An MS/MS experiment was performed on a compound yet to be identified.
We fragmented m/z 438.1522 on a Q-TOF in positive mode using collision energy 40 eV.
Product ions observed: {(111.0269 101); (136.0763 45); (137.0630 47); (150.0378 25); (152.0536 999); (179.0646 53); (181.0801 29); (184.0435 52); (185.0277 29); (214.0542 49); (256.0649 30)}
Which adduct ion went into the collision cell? [M+H]+. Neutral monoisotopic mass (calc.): 437.1443. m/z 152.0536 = C8H10NS+. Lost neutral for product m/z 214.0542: C11H16N2OS. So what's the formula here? C20H27N3O4S2. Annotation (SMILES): CCC(=O)NCc1cc(S(=O)(=O)N(C)C2CCCc3nc(C)sc32)ccc1OC. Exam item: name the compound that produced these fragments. N-({2-methoxy-5-[methyl(2-methyl-4,5,6,7-tetrahydro-1,3-benzothiazol-7-yl)sulfamoyl]phenyl}methyl)propanamide.
